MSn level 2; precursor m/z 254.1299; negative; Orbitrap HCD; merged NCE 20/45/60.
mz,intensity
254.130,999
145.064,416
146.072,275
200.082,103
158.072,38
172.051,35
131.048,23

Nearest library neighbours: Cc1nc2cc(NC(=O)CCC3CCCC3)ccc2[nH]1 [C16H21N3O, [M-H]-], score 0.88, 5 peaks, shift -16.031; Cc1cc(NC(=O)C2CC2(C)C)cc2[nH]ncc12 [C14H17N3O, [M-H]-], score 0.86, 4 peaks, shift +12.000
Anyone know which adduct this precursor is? [M-H]-
Formula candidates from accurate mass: C15H17N3O (+0.1 ppm), C7H21N5O3S (+2.6 ppm), C12H18FN3O2 (-4.4 ppm); 4 CHNOPSFCl formulas within 5 ppm
Write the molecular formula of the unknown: C15H17N3O
Write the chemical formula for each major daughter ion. 200.082 C11H10N3O-, 172.051 C9H6N3O-, 158.072 C9H8N3-, 146.072 C8H8N3-, 145.064 C8H7N3-
Loss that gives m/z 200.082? C4H6
Write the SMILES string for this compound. N(C(=O)C1CC2CC2C1)c1ccc2nc(C)[nH]c2c1
